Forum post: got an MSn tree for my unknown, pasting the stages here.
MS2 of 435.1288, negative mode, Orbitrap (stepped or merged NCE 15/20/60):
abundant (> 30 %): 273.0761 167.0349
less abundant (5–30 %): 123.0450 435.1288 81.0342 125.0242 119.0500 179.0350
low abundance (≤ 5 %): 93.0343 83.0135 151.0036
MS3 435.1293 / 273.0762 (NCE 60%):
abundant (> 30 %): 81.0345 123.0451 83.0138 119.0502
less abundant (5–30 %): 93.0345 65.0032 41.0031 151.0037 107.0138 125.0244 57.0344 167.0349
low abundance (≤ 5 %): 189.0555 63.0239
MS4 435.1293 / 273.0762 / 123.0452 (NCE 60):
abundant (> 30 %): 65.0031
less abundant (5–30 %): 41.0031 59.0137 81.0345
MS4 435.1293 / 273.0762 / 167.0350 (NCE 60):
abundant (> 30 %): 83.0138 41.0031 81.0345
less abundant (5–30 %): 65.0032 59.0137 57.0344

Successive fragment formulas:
C21H23O10-, minus C6H10O5 gives C15H13O5-, minus C8H6O3 gives C7H7O2-
C21H23O10-, minus C6H10O5 gives C15H13O5-, minus C7H6O gives C8H7O4-
{"adduct": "[M-H]-", "formula": "C21H24O10", "class": "Flavonoids / Flavonoid glycosides", "np_class": "Shikimates and Phenylpropanoids > Flavonoids", "smiles": "O=C(CCc1ccc(O)cc1)c1c(O)cc(O)cc1OC1OC(CO)C(O)C(O)C1O", "name": "Phlorizin", "reported_from": "Malus pumila, Malus domestica, Punica granatum, Pieris japonica, among others"}
